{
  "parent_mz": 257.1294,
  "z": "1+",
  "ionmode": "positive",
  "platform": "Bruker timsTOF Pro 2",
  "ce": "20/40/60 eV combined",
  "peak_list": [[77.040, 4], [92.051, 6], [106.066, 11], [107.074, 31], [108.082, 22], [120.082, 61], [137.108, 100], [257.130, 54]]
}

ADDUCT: [M+H]+
NEUTRAL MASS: 256.1212
FORMULA: C15H16N2O2
FRAGMENTS: 137.108 C8H13N2+; 120.082 C8H10N+; 107.074 C7H9N+
DIAGNOSTIC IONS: 77.040 = phenyl
SMILES: Cc1ccc(CCNC(=O)c2ccccc2O)cn1
NAME: 2-hydroxy-N-[2-(6-methylpyridin-3-yl)ethyl]benzamide
